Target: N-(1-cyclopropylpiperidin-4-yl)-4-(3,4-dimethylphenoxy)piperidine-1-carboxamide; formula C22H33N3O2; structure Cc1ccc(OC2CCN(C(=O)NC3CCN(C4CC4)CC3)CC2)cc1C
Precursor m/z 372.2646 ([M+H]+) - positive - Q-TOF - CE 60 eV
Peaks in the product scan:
strong (>30%): 105.071 [C8H9+] 124.113 [C8H14N+] 135.081 [C9H11O+] 161.097 [C11H13O+] 167.119 [C9H15N2O+]
medium (5-30%): 79.055 [C6H7+] 84.082 [C5H10N+] 96.082 [C6H10N+]
